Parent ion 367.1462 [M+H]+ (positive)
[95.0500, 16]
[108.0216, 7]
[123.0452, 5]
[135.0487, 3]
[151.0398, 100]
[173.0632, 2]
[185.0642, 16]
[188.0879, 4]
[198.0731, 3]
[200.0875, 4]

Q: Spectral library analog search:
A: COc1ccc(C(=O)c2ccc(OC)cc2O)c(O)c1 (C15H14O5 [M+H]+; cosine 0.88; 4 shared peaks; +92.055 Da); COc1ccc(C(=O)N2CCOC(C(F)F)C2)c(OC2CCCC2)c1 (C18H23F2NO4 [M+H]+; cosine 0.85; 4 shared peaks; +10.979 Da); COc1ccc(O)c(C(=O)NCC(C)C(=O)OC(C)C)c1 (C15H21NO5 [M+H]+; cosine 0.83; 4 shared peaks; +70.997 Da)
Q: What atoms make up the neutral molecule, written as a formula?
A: C21H19FN2O3
Q: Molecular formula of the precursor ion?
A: C21H20FN2O3+
Q: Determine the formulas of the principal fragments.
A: 200.0875 C13H11FN+, 185.0642 C12H8FN+, 151.0398 C8H7O3+
Q: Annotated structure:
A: c1cc(C(=O)N2CC=C(c3c[nH]c4cc(F)ccc34)CC2)c(O)cc1OC
Q: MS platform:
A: Bruker timsTOF Pro 2
Q: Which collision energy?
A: 60 eV
Q: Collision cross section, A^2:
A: 192.7
